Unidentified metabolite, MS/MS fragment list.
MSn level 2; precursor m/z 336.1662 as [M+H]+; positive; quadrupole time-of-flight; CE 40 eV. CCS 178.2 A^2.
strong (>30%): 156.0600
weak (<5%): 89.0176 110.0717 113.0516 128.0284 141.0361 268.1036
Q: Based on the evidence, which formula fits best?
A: C16H22FN5S
Q: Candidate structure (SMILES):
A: CSc1nnc(CCCNc2ncccc2F)n1C1CCCC1
